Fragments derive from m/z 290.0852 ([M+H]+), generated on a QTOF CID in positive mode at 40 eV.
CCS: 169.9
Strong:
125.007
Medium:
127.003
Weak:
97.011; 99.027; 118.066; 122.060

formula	C15H15NO3S
fragments	125.007 C6H5OS+; 97.011 C5H5S+
smiles	Cc1ccc(C(=O)Nc2ccc(CCC(=O)O)cc2)s1
